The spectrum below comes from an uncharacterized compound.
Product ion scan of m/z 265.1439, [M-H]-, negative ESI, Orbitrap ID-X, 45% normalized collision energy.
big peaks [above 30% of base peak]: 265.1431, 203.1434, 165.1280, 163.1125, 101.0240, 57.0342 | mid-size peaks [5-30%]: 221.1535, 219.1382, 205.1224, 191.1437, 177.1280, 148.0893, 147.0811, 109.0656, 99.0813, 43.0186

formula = C15H22O4
class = Prenol lipids / Diterpenoids
smiles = CC1C(=O)CC2C3C(O)CC(C(=O)O)C12CC3(C)C
